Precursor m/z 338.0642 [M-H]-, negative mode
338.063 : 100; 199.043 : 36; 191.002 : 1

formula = C12H11F2N7OS
groups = amide; pyrazole
smiles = Cn1cc(-c2nsc(NC(=O)c3ccn(CC(F)F)n3)n2)cn1
instrument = Orbitrap ID-X
collision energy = NCE 20
